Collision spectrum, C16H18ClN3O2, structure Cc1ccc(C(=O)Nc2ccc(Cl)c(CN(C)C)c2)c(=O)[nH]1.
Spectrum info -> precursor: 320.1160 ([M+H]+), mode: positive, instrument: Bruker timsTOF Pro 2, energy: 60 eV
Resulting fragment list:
80.050:201(C5H6N+) 108.045:309(C6H6NO+) 136.040:999(C7H6NO2+) 167.073:95 179.063:117 193.076:207 194.084:150 197.076:83 211.087:121(C13H11N2O+) 222.079:105 229.053:134(C13H10ClN2+)
